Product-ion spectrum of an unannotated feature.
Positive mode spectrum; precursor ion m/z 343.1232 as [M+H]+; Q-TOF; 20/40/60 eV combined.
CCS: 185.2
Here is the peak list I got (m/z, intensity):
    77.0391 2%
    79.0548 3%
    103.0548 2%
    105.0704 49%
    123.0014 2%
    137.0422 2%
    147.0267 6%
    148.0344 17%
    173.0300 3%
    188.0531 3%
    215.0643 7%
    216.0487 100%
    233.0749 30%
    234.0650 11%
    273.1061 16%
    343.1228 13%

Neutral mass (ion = [M+H]+): 343.1232 - 1.0073 = 342.1159 Da.
Of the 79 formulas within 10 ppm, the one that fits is C17H18N4O2S (+2.6 ppm, RDBE 11).
Which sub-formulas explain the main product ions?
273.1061 C15H17N2OS+, loss of C2H2N2O
233.0749 C12H13N2OS+, loss of C5H6N2O
216.0487 C12H10NOS+, loss of C5H9N3O
215.0643 C12H11N2S+, loss of C5H8N2O2
105.0704 C8H9+, loss of C9H10N4O2S
Putative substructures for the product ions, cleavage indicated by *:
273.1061 *C(C)(C)NC(=O)c1csc(Cc2ccc(C)cc2)n1
233.0749 *NC(=O)c1csc(Cc2ccc(C)cc2)n1
216.0487 *C(=O)c1csc(Cc2ccc(C)cc2)n1
105.0704 *Cc1ccc(C)cc1
Conclusion: 2-[(4-methylphenyl)methyl]-N-[2-(1,2,4-oxadiazol-3-yl)propan-2-yl]-1,3-thiazole-4-carboxamide, C17H18N4O2S, c1(C(=O)NC(C)(C)c2ncon2)csc(Cc2ccc(C)cc2)n1.
